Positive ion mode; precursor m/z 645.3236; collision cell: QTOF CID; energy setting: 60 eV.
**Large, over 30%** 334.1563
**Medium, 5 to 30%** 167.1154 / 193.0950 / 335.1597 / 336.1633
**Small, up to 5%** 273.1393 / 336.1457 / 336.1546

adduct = [2M+Na]+
neutral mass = 311.1667
precursor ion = C30H50N6NaO4S2+
fragments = 334.1563 C15H25N3NaO2S+; 193.0950 C8H14N2NaO2+; 167.1154 C7H16N2NaO+
formula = C15H25N3O2S
rdbe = 5
groups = amide; urea; thiophene
smiles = CCc1ccc(CNC(=O)NC(C)C(=O)NC(C)CC)s1
